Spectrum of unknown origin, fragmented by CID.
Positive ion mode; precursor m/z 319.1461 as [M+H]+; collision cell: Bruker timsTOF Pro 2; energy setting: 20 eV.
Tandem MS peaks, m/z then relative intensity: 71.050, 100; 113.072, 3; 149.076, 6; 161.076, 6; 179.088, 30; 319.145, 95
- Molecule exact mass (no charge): 318.1380
- Which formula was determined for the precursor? C17H20FN2O3+
- Major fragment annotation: 179.088 C11H12FO+; 161.076 C11H10F+; 149.076 C10H10F+; 113.072 C5H9N2O+; 71.050 C4H7O+
- Suggest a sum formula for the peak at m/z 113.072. C5H9N2O+
- Neutral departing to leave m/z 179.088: C6H8N2O2
- Composition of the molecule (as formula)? C17H19FN2O3
- How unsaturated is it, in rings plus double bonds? 9
- Groups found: benzene ring; aryl fluoride
- Propose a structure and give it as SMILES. Fc1cccc(C2(c3nc(C4CCCO4)no3)CCOCC2)c1
